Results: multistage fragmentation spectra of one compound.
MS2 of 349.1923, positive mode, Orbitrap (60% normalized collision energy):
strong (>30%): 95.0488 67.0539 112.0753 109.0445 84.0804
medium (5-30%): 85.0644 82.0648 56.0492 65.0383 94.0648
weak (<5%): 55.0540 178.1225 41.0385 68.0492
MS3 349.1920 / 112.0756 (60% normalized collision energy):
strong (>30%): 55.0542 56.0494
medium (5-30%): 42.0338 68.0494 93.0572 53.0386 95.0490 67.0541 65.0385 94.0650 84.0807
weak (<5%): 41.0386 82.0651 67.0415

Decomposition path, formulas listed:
C19H26FN2O3+, minus C13H16FNO2 gives C6H10NO+
{"adduct": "[M+H]+", "formula": "C19H25FN2O3", "smiles": "O=C(NCc1ccc(F)cc1)C1CCN(C(=O)C2(O)CCCC2)CC1"}
